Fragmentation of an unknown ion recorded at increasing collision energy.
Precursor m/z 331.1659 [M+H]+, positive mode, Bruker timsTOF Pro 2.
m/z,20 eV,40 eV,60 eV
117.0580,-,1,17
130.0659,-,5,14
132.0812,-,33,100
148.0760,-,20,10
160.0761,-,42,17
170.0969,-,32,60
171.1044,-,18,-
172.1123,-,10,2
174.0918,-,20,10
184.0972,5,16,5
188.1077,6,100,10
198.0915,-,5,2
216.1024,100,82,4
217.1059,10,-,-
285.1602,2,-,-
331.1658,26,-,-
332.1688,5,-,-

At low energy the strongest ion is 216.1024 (C13H14NO2+), but at high energy 132.0812 (C9H10N+) outgrows it.
Fragments	216.1024 C13H14NO2+; 188.1077 C12H14NO+; 184.0972 C9H14NO3+; 174.0918 C11H12NO+; 172.1123 C12H14N+; 171.1044 C12H13N+; 170.0969 C12H12N+; 160.0761 C10H10NO+
Formula	C18H22N2O4
Smiles	O=C(O)C1CCCN1C(=O)CCCN1C(=O)CCc2ccccc21
Name	(2R)-1-[4-(2-oxo-1,2,3,4-tetrahydroquinolin-1-yl)butanoyl]pyrrolidine-2-carboxylic acid
